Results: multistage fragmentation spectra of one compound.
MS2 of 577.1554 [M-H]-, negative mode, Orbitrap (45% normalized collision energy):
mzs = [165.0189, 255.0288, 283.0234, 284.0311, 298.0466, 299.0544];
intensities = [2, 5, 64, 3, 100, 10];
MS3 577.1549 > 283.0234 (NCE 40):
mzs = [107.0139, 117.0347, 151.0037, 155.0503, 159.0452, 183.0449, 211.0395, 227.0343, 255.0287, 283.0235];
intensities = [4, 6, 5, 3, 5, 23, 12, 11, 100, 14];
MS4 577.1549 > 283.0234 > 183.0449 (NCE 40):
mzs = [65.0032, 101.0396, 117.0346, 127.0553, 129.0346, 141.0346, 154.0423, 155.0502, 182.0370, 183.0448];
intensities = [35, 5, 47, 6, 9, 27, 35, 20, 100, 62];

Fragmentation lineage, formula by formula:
C27H29O14- -(C12H22O8)-> C15H7O6-
Q: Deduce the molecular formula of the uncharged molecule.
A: C27H30O14
Q: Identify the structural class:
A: Flavonoid glycosides
Q: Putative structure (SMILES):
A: COc1cc(O)c2c(=O)c(OC3OC(CO)C(O)C3OC3OC(C)C(O)C(O)C3O)c(-c3ccc(O)cc3)oc2c1
